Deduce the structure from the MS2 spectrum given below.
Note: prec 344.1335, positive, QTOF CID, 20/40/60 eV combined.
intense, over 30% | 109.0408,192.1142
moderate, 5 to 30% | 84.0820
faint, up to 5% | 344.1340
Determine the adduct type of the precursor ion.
[M+H]+
Top-ranked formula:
C14H16F3N5O2
Give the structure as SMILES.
n1nc(CC(F)(F)F)oc1C1CCCCN1C(=O)c1cc(C)n[nH]1
